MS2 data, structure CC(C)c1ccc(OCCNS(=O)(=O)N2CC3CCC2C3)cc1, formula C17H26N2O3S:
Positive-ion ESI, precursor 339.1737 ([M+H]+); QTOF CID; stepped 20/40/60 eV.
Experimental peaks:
strong (>30%): 81.0701 [C6H9+] 96.0814 [C6H10N+] 203.0855 339.1746 [C17H27N2O3S+]
medium (5-30%): 77.0393 [C6H5+] 79.0549 [C6H7+] 98.0971 [C6H12N+] 123.0228 135.0228 136.0764 [C8H10NO+] 160.0431 [C6H10NO2S+] 178.1232 [C11H16NO+] 180.1390 [C11H18NO+] 190.1232 200.0381 [C8H10NO3S+] 242.0851 [C11H16NO3S+] 297.1277 [C14H21N2O3S+]
weak (<5%): 68.0502 [C4H6N+] 229.0648 271.1114 [C12H19N2O3S+]
Collision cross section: 178.6
